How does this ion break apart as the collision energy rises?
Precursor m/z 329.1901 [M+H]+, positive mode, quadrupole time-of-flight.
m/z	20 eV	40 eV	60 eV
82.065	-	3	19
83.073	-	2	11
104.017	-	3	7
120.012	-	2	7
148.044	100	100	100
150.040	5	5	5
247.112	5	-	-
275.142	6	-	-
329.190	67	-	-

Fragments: 148.044 C5H10NO2S+; 83.073 C5H9N+; 82.065 C5H8N+
Formula: C16H28N2O3S
Smiles: O=S1(=O)CCN(CC(=O)N(CC2CC2)C2CCCCC2)CC1
